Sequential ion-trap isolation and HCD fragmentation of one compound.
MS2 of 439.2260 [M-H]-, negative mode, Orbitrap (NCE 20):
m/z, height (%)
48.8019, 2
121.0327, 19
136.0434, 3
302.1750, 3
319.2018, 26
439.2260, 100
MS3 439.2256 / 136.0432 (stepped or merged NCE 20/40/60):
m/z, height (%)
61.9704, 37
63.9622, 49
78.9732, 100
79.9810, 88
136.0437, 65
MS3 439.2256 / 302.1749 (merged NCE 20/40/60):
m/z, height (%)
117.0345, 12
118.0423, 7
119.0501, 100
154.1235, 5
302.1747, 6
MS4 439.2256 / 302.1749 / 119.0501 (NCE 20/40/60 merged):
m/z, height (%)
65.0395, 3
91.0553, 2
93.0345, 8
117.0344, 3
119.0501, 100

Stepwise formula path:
C22H35N2O5S-, minus C18H25NO3 gives C4H10NO2S-
C22H35N2O5S-, minus C4H11NO2S gives C18H24NO3-, minus C10H17NO2 gives C8H7O-
FORMULA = C22H36N2O5S
SMILES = c1cc(CC(NS(=O)(=O)CCCC)C(=O)O)ccc1OCCCCC1CCNCC1
NAME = tirofiban
